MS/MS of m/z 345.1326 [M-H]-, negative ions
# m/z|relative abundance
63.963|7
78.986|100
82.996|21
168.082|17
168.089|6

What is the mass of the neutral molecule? 346.1385
Possible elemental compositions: C12H27O9P (+1.8 ppm), C18H17F3N4 (-1.9 ppm), C14H26Cl2F2N2O (+2.5 ppm), C15H26N2O3S2 (+4.0 ppm), C12H28ClN2O5P (-7.4 ppm); 75 CHNOPSFCl formulas within 10 ppm
State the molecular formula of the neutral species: C15H26N2O3S2
Assign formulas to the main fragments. 82.996 C4H3S-; 78.986 CH3O2S-; 63.963 O2S-
Molecular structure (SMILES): CC(CCS(C)(=O)=O)NC(=O)NC(c1cccs1)C(C)(C)C
Instrument: Bruker timsTOF Pro 2
Energy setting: 40 eV
CCS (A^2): 181.1
